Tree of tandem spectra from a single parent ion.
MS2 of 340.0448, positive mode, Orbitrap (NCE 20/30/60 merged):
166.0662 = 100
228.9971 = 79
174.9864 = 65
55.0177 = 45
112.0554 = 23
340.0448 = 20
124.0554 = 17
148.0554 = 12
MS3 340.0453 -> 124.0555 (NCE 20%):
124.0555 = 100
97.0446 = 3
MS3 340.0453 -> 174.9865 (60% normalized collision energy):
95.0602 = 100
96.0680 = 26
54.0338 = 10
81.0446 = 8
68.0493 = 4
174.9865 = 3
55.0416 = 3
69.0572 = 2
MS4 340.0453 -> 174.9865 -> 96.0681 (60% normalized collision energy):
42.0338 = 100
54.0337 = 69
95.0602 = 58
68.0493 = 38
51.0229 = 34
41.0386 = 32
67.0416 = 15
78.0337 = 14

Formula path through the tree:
C14H16BrFN3O+ -(C7H9BrN2O)-> C7H7FN+
C14H16BrFN3O+ -(C9H8FNO)-> C5H8BrN2+ -(Br)-> C5H8N2+
{"adduct": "[M+H]+", "formula": "C14H15BrFN3O", "smiles": "Cc1nn(CCC(=O)Nc2ccc(F)cc2)c(C)c1Br"}
